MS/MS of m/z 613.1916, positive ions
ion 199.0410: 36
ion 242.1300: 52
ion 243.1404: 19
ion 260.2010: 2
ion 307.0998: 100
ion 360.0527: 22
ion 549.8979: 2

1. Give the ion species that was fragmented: [2M+H]+
2. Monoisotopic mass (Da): 306.0926
3. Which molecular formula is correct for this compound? C16H18O4S
4. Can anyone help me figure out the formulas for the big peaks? 307.0998 C16H19O4S+, 199.0410 C9H11O3S+
5. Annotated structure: COc1cc(C)c(S(=O)(=O)Cc2ccccc2)cc1OC
6. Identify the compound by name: 1,2-dimethoxy-4-methyl-5-phenylmethanesulfonylbenzene
7. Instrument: Bruker timsTOF Pro 2
8. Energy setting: 20 eV
9. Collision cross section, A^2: 229.5
